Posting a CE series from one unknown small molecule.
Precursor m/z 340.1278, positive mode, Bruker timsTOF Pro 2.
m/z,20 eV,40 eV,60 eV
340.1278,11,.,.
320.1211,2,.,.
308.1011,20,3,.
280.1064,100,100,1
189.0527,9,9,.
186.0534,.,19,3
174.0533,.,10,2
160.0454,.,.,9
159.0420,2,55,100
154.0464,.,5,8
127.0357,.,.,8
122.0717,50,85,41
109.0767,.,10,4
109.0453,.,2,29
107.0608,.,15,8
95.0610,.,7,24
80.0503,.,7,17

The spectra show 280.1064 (C14H13F3N3+) as the strongest signal at low energy, with 159.0420 (C8H6F3+) taking its place at high energy.
Which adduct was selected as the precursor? [M+H]+
Annotated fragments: 308.1011 C15H13F3N3O+; 280.1064 C14H13F3N3+; 186.0534 C9H7F3N+; 174.0533 C8H7F3N+; 159.0420 C8H6F3+; 122.0717 C6H8N3+; 109.0453 C7H6F+; 107.0608 C6H7N2+
Elemental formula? C16H16F3N3O2
Structure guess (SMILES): COC(C(=O)N1CCc2cn[nH]c2C1)c1ccccc1C(F)(F)F
